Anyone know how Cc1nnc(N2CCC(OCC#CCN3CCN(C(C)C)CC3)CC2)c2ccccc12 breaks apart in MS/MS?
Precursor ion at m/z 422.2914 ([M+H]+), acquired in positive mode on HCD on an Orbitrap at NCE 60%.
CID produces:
strong (>30%): 172.0869 226.1339 198.1024
medium (5-30%): 296.1761 244.1446 141.1386 70.0649 98.0963 160.0868 126.1149 242.1289 145.0758 83.0602 111.0916
weak (<5%): 72.0805 94.0650 56.0493 125.1071 86.0962 282.1601
